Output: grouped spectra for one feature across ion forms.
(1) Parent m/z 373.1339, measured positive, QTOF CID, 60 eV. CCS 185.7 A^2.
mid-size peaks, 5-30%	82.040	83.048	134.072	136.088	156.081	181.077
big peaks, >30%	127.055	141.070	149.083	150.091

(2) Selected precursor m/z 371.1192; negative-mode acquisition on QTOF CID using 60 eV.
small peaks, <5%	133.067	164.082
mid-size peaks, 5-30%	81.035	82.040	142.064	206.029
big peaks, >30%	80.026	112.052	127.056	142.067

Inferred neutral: 372.1266 from 373.1339 as [M+H]+; 372.1265 from 371.1192 as [M-H]-
Formula	C18H20N4O3S
Fragments	from the [M-H]- precursor, 206.029 C10H8NO2S-; 127.056 C10H7-; 112.052 C4H6N3O-; 82.040 C3H4N3-; 80.026 C3H2N3-
Smiles	COCc1nc2n(n1)CCCC2NS(=O)(=O)c1cccc2ccccc12
